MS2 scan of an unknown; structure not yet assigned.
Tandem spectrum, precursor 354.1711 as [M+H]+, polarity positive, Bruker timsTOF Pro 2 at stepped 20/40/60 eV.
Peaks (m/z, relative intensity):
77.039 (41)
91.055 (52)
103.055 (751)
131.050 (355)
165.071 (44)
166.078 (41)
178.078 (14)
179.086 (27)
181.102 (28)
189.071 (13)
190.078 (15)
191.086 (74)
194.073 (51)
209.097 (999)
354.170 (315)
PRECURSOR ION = C21H24NO4+
DIAGNOSTIC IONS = 91.055 = benzyl/tropylium; 77.039 = phenyl
FORMULA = C21H23NO4
SMILES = O=C(O)CC1CN(C(=O)c2ccccc2CCc2ccccc2)CCO1
NAME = 2-{4-[2-(2-phenylethyl)benzoyl]morpholin-2-yl}acetic acid
